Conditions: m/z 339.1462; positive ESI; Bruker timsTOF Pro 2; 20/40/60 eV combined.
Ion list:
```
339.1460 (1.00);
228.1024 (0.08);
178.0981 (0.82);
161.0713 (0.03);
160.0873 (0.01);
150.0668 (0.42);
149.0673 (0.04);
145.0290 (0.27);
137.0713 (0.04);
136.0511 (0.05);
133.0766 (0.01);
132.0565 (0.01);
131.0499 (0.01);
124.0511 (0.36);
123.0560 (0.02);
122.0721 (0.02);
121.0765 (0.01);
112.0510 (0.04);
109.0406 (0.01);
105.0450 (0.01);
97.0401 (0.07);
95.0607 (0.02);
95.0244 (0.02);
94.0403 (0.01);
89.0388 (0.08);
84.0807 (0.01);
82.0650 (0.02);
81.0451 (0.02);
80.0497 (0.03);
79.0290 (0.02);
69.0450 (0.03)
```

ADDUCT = [M+H]+
CANDIDATE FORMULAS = C9H20FN8O3P (+2.7 ppm), C18H18N4O3 (+3.1 ppm), C13H24FN2O5P (-5.2 ppm); 51 CHNOPSFCl formulas within 10 ppm
FORMULA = C18H18N4O3
GROUPS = amide; benzene ring; piperidine; furan
SMILES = O=C(NC1CCCN(c2ncc[nH]c2=O)C1)c1cc2ccccc2o1
